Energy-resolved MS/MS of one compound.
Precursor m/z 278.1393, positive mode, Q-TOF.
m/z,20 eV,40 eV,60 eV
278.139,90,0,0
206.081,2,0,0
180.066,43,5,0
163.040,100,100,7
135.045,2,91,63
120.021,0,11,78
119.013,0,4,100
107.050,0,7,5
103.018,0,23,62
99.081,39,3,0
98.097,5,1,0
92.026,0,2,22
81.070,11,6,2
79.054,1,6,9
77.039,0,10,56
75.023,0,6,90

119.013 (C7H3O2+) becomes the base peak at high energy, while 163.040 (C9H7O3+) holds that role at low energy.
{"adduct": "[M+H]+", "fragments": "180.066 C9H10NO3+; 163.040 C9H7O3+; 135.045 C8H7O2+; 120.021 C7H4O2+; 119.013 C7H3O2+; 103.018 C7H3O+; 99.081 C6H11O+; 92.026 C6H4O+", "formula": "C15H19NO4", "smiles": "c1c(C(=O)NC(C)C2CCCO2)cccc1C(=O)OC"}
